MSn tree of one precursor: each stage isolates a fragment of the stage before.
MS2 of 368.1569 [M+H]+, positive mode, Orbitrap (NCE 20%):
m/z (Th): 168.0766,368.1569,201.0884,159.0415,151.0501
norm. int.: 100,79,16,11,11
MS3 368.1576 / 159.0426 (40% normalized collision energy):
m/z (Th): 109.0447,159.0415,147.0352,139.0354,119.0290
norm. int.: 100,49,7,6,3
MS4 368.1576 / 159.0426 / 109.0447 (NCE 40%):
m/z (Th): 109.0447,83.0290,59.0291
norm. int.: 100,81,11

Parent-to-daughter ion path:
C18H21F3N3O2+, minus C10H16F3O gives C8H5N3O+
Q: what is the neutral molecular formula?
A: C18H20F3N3O2
Q: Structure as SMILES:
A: CC(C)C(NC(=O)c1cnn2c1OCCC2)c1cccc(C(F)(F)F)c1
Q: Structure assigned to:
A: N-{2-methyl-1-[3-(trifluoromethyl)phenyl]propyl}-5H,6H,7H-pyrazolo[3,2-b][1,3]oxazine-3-carboxamide
